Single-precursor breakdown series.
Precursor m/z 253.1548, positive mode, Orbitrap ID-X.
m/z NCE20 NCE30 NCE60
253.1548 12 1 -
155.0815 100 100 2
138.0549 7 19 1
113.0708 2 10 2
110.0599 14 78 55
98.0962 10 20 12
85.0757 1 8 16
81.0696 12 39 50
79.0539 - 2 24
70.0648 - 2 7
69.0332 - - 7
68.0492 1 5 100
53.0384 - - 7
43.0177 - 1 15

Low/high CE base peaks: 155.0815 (C7H11N2O2+) / 68.0492 (C4H6N+).
Adduct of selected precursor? [M+H]+. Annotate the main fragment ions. 155.0815 C7H11N2O2+; 138.0549 C7H8NO2+; 110.0599 C6H8NO+; 98.0962 C6H12N+; 81.0696 C6H9+; 79.0539 C6H7+; 68.0492 C4H6N+; 43.0177 C2H3O+. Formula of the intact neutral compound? C13H20N2O3. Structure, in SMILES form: Cc1noc(C)c1CC(=O)NC1(CO)CCCC1.
